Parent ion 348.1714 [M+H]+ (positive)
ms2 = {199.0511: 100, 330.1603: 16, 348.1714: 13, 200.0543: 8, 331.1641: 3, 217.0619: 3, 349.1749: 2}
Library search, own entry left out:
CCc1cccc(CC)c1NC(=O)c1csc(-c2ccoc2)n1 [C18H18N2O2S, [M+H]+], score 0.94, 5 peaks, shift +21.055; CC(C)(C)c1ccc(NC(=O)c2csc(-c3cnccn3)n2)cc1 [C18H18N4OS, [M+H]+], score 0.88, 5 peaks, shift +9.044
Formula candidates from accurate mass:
C15H26ClF4NO (+0.6 ppm), C21H21N3O2 (+2.2 ppm), C12H28Cl2FN5O (-3.9 ppm), C13H25N5O4S (+4.0 ppm), C17H27ClFNO3 (-6.4 ppm); 52 CHNOPSFCl formulas within 10 ppm
Formula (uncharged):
C21H21N3O2
Formula, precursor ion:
C21H22N3O2+
Predicted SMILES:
c1cc(CCCC)ccc1NC(=O)c1ccc(-c2ccccn2)[nH]c1=O
Name:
N-(4-butylphenyl)-6-oxo-1,6-dihydro-[2,2'-bipyridine]-5-carboxamide
Which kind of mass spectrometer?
Bruker timsTOF Pro 2
Which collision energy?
20 eV
Collision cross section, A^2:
192.1
